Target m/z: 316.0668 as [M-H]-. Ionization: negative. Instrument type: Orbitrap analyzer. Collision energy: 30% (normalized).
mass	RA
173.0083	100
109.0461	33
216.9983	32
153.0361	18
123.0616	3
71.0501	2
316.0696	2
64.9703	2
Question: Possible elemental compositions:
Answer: C11H10F3N5O3 (+1.6 ppm), C12H15NO9 (-1.9 ppm), C13H16FNO5S (+2.4 ppm), C9H21ClN3O3PS (+3.5 ppm), C16H16ClN3S (-4.0 ppm); 25 CHNOPSFCl formulas within 5 ppm
Question: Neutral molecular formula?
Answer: C13H16FNO5S
Question: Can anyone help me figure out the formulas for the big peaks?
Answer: 216.9983 C8H6FO4S-; 173.0083 C7H6FO2S-; 153.0361 C8H6FO2-; 109.0461 C7H6F-
Question: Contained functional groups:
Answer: carboxylic acid; alcohol; sulfonamide; benzene ring; aryl fluoride
Question: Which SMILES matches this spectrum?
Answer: c1(F)cc(C(=O)O)cc(S(=O)(=O)N2CC(O)(CC)C2)c1C
